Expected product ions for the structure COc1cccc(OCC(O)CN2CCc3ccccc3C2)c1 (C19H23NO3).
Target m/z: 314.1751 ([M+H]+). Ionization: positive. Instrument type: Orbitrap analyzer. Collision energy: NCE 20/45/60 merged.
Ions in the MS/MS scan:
# ABUNDANT (above 30% of base peak)
314.1749
# LESS ABUNDANT (5-30%)
146.0963 / 190.1227 / 44.0493 / 172.1122 / 86.0598 / 105.0696 / 163.0754
# LOW ABUNDANCE (below 5%)
132.0806 / 117.0697 / 135.0804 / 119.0854 / 170.0965
